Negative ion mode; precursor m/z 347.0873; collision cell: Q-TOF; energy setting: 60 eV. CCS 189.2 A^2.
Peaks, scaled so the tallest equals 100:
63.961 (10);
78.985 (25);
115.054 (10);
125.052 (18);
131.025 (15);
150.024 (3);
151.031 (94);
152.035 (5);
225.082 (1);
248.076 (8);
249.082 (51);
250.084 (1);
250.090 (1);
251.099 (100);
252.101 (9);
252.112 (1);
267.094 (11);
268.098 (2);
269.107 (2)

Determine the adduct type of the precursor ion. [M-H]-
Calculate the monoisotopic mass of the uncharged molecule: 348.0944
What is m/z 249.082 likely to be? C16H10FN2-
Neutral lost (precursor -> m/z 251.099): CH4O3S
Give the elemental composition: C17H17FN2O3S
Compound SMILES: CS(=O)(=O)Nc1cc(F)ccc1NC(=O)c1cccc2c1CCC2
